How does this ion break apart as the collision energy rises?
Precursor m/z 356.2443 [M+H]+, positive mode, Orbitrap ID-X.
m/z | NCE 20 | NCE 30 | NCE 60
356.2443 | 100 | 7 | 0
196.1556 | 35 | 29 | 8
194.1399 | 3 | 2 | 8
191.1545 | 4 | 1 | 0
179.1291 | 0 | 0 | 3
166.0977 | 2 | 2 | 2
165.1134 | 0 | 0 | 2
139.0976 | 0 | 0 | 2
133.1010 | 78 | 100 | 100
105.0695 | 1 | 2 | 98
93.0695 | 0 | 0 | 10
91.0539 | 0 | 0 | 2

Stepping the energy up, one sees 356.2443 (C20H30N5O+) lose its lead to 133.1010 (C10H13+).
{"formula": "C20H29N5O", "smiles": "Cc1ccc(C(C)(C)C(=O)N2CCC(c3nc(N(C)C)n[nH]3)CC2)cc1"}
